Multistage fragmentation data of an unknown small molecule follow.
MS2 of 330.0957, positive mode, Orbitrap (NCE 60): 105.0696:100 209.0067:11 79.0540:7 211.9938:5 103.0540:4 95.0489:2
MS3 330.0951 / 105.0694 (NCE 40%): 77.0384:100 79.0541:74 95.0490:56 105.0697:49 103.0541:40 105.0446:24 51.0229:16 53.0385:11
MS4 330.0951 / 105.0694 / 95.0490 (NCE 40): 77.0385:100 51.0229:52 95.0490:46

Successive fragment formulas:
C18H17FNO2S+, minus C10H8FNO2S gives C8H9+
Anyone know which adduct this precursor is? [M+H]+. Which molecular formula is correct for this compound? C18H16FNO2S. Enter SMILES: COc1c(C(=O)NCc2ccccc2C)sc2cccc(F)c12.
